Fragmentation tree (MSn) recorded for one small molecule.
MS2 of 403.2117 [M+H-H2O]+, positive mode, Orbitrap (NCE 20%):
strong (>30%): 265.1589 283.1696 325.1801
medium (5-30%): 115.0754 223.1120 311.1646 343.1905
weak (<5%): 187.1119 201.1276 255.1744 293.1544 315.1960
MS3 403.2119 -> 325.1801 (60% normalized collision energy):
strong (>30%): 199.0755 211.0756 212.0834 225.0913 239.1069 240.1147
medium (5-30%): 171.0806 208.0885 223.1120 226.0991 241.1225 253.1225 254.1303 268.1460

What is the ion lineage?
C23H31O6+ -(C2H6O3)-> C21H25O3+
Q: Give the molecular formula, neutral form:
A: C23H32O7
Q: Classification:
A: Lipids and lipid-like molecules > Prenol lipids > Diterpenoids
Q: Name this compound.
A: Methyl 6-(acetyloxy)-1,7,11-trihydroxyabieta-8(14),9(11),12-trien-18-oate
Q: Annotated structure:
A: O=C(C)OC1C(O)c2cc(C(C)C)cc(O)c2C2(C)C(O)CCC(C)(C(=O)OC)C12
